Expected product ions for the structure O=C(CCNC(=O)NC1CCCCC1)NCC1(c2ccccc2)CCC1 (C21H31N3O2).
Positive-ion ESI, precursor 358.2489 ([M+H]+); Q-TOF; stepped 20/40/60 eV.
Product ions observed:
233.1662|100 "C14H21N2O+"; 91.0546|37 "C7H7+"; 145.1015|18 "C11H13+"; 259.1448|8 "C15H19N2O2+"; 162.1283|5 "C11H16N+"; 216.1388|4 "C14H18NO+"; 204.1388|3 "C13H18NO+"
Ion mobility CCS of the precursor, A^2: 197.6
